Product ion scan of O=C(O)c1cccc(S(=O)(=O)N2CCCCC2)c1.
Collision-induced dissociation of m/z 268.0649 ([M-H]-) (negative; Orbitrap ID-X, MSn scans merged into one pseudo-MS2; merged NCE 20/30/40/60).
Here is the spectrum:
mz,intensity
63.9622,999
64.9700,375
92.0504,23
141.0012,118
148.0433,588
156.0122,46
224.0744,120
268.0639,203
